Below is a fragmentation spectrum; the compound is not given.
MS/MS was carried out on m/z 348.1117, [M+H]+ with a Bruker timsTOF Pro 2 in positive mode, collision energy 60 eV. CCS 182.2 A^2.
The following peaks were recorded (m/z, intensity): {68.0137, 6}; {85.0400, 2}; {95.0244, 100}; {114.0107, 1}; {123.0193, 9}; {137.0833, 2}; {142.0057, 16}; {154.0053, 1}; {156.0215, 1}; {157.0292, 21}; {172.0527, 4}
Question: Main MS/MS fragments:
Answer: 172.0527 C8H11ClNO+; 123.0193 C5H3N2O2+; 95.0244 C4H3N2O+
Question: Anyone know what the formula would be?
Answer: C17H18ClN3O3
Question: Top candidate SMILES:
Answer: C1(COc2cnc(C(=O)N(C)c3cc(Cl)ccc3OC)cn2)CC1
